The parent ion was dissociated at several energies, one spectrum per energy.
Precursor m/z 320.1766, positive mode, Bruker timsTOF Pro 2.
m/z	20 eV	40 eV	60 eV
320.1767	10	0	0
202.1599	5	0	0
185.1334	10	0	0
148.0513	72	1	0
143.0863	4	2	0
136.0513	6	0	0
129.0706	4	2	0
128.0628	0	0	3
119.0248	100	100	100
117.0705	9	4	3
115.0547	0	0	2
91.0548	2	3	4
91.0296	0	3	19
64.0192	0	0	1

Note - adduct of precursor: [M+H]+. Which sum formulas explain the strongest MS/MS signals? 185.1334 C14H17+, 148.0513 C7H6N3O+, 119.0248 C6H3N2O+, 91.0296 C5H3N2+. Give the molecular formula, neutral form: C20H21N3O. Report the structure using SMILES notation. N#Cc1cc(C(=O)N2CC3(CCCCC3)C2c2ccccc2)c[nH]1.
